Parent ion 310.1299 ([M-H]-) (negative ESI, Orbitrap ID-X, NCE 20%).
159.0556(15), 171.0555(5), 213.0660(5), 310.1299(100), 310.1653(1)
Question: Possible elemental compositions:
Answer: C13H23F2NO3S (+1.6 ppm), C9H22FN7S2 (+3.1 ppm), C16H17N5O2 (-3.4 ppm), C9H22N5O5P (+4.2 ppm); 14 CHNOPSFCl formulas within 5 ppm
Question: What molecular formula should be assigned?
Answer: C16H17N5O2
Question: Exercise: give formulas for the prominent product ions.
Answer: 213.0660 C12H9N2O2-; 159.0556 C9H7N2O-
Question: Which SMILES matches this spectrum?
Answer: Cn1cc(NC(=O)CCCc2nc(=O)c3ccccc3[nH]2)cn1
